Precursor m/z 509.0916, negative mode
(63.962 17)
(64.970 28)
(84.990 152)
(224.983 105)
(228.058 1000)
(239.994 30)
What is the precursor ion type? [M-H]-. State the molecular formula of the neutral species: C24H22ClF3N2O3S. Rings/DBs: 13. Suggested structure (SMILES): O=S(=O)(NCCCN1c2ccccc2CCc2ccc(Cl)cc21)c1ccc(OC(F)(F)F)cc1. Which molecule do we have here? RTC-5. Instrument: Orbitrap ID-X. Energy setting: 60% (normalized).
